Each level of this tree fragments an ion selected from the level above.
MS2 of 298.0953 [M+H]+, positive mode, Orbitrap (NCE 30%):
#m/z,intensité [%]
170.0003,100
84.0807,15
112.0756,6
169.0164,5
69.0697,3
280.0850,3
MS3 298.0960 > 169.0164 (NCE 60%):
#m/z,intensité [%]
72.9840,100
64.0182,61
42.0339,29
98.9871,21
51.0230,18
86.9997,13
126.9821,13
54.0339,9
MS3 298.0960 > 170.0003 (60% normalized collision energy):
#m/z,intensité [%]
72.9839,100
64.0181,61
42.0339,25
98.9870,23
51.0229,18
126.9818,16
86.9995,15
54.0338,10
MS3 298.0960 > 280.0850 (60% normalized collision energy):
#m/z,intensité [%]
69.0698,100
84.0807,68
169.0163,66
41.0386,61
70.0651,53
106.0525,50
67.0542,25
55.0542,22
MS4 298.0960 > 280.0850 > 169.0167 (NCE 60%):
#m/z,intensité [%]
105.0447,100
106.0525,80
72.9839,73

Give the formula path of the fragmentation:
C13H17ClN3O3+ -(C6H11NO2)-> C7H6ClN2O+
C13H17ClN3O3+ -(C6H12N2O)-> C7H5ClNO2+
C13H17ClN3O3+ -(H2O)-> C13H15ClN3O2+ -(C6H9NO)-> C7H6ClN2O+
Elemental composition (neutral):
C13H16ClN3O3
Suggested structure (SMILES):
COc1ncc(C(=O)NC2CCCCNC2=O)cc1Cl
